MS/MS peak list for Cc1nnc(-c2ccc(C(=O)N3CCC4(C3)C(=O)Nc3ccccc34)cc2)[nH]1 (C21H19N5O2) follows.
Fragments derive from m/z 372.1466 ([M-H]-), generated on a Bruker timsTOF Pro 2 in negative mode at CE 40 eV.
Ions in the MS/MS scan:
157.0645 10 <C11H9O->; 158.0621 100 <C10H8NO->; 170.0607 2 <C11H8NO->; 201.0778 9 <C10H9N4O->; 213.0781 40 <C11H9N4O->; 227.0942 2 <C12H11N4O->; 372.1467 5 <C21H18N5O2->
CCS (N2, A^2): 201.2
